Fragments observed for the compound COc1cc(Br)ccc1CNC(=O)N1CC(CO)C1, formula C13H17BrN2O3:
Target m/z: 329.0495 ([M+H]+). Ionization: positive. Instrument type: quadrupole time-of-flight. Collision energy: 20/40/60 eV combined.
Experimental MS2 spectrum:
198.976 100 C8H8BrO+
168.965 56 C7H6Br+
90.047 26 C7H6+
114.056 16 C5H8NO2+
89.039 13 C7H5+
329.050 4 C13H18BrN2O3+
196.972 3 C7H6BrN2+
92.062 3 C7H8+
143.083 2 C6H11N2O2+
Collision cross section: 169.3
